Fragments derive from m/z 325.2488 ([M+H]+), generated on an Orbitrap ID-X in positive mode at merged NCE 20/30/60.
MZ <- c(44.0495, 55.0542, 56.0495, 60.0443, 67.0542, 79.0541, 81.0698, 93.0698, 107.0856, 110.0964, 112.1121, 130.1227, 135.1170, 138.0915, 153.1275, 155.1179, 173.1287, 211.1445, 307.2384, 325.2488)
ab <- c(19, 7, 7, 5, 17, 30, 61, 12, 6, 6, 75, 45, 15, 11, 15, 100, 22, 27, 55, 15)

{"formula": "C18H32N2O3", "precursor_ion": "C18H33N2O3+", "fragments": "155.1179 C8H15N2O+; 112.1121 C7H14N+; 81.0698 C6H9+", "smiles": "CN(CC1(O)CCCC1)C(=O)NC1CCOC2(CCCCC2)C1"}
